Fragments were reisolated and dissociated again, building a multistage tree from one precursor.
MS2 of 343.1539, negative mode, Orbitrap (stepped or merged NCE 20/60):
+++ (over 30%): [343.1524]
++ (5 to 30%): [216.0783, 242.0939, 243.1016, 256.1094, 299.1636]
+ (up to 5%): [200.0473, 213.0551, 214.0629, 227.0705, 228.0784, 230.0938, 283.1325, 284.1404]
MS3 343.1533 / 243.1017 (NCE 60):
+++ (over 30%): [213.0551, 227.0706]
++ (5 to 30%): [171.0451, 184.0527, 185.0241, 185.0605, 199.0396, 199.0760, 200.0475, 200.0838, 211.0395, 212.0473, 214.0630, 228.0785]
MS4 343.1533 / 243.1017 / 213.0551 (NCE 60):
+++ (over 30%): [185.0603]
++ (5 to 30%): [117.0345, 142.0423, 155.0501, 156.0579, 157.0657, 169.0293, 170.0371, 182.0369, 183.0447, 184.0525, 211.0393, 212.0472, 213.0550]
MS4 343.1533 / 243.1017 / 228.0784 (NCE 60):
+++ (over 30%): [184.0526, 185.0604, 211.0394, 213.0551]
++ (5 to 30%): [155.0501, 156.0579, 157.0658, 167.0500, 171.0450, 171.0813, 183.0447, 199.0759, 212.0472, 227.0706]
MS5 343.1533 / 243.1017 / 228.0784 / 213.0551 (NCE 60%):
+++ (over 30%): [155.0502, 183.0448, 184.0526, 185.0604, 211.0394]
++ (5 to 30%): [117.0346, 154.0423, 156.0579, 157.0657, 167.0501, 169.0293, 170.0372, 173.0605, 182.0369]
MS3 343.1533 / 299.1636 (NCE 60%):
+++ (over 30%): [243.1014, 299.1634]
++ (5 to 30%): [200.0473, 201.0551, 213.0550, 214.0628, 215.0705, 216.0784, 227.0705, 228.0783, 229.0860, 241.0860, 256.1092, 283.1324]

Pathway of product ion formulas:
C20H23O5-, minus C5H8O2 gives C15H15O3-, minus C2H6 gives C13H9O3-
C20H23O5-, minus C5H8O2 gives C15H15O3-, minus CH3 gives C14H12O3-, minus CH3 gives C13H9O3-
C20H23O5-, minus CO2 gives C19H23O3-
- How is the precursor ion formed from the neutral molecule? [M-H]-
- Write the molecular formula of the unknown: C20H24O5
- Propose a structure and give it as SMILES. C1CC(C)(C)C2C3OC(=O)C2(C1)c1c(cc(C(C)C)c(O)c1O)C3=O
- Which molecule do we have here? Galdosol
